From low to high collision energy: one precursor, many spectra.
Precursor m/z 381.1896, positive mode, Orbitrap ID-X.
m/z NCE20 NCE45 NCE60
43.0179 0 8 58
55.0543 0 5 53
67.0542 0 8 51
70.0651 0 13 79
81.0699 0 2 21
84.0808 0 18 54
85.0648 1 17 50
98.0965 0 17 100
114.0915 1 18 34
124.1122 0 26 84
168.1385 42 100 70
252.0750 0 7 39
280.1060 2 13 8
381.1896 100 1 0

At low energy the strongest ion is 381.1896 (C19H24F3N4O+), but at high energy 98.0965 (C6H12N+) outgrows it.
Adduct: [M+H]+. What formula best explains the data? C19H23F3N4O. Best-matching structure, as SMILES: FC(F)(F)c1nc(NC2CCN(CC3CCCO3)CC2)c2ccccc2n1.
